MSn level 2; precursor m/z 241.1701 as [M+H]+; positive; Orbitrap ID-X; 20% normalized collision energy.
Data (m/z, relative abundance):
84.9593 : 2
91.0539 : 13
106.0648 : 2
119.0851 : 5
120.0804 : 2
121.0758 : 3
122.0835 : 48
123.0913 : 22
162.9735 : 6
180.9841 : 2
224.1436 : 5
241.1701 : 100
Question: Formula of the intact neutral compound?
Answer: C16H20N2
Question: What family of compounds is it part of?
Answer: Phenylpropylamines
Question: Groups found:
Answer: aniline nitrogen, benzene ring
Question: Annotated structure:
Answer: Cc1ccc(NCCCc2ccccc2)c(N)c1
Question: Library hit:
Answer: JSH-23
